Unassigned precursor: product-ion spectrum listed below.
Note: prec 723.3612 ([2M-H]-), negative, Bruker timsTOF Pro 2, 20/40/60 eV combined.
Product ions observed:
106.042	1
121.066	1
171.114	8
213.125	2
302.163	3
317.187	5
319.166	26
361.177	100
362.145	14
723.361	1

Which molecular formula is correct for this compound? C19H26N2O5
Name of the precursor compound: 2-(N-{1-[2-(2-methoxyphenyl)acetyl]azepan-4-yl}acetamido)acetic acid
Proposed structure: COc1ccccc1CC(=O)N1CCCC(N(CC(=O)O)C(C)=O)CC1
